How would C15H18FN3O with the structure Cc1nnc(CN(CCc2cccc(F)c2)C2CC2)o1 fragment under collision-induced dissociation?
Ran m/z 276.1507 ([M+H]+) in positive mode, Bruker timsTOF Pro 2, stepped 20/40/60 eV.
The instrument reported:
77.039 = 275 / 97.045 = 24 / 102.046 = 23 / 103.055 = 660 / 123.061 = 624 / 135.061 = 24
190.103 = 33 / 192.119 = 1000 / 200.086 = 49 / 201.092 = 68 / 202.091 = 129 / 217.114 = 220
276.151 = 67
Collision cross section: 162.2
